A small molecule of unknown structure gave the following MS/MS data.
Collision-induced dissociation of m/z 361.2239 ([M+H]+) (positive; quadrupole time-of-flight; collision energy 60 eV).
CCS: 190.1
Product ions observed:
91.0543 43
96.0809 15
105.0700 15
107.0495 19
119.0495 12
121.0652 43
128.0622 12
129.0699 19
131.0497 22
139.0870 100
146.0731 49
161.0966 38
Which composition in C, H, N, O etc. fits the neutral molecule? C19H28N4O3. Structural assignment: COc1ccc(C2CCCN2C(=O)NC2CCN(CC(N)=O)CC2)cc1.
